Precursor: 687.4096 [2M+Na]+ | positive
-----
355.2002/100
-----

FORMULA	C19H28N2O3
PRECURSOR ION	C38H56N4NaO6+
FRAGMENTS	355.2002 C19H28N2NaO3+
INSTRUMENT	Bruker timsTOF Pro 2
COLLISION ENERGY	40 eV
CCS	259.8
